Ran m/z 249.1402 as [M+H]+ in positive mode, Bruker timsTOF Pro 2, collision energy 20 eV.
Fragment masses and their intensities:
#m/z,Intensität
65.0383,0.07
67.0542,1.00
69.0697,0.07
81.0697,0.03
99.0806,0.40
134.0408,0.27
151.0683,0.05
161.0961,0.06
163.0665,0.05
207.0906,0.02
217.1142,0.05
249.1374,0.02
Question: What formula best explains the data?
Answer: C14H17FN2O
Question: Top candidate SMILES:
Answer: COCC(NCc1ccc(F)c(C#N)c1)C1CC1
Question: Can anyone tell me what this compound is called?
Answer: 5-{[(1-cyclopropyl-2-methoxyethyl)amino]methyl}-2-fluorobenzonitrile
